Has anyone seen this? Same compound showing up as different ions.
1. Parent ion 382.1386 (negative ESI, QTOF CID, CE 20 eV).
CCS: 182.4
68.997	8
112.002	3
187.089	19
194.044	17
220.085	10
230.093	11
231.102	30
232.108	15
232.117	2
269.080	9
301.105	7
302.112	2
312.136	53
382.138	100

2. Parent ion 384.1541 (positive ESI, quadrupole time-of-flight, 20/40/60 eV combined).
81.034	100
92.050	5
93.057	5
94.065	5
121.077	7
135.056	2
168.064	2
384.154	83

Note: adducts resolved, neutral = 383.1459 from 382.1386 as [M-H]-, 383.1468 from 384.1541 as [M+H]+.
- Which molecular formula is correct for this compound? C18H20F3N3O3
- Which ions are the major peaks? from the [M+H]+ precursor, 121.077 C7H9N2+, 94.065 C6H8N+, 93.057 C6H7N+, 92.050 C6H6N+, 81.034 C5H5O+
- Can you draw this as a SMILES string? CC(C)C(NC(=O)C(F)(F)F)C(=O)N(Cc1cccnc1)Cc1ccco1
- What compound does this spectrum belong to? (2S)-N-[(furan-2-yl)methyl]-3-methyl-N-[(pyridin-3-yl)methyl]-2-(2,2,2-trifluoroacetamido)butanamide
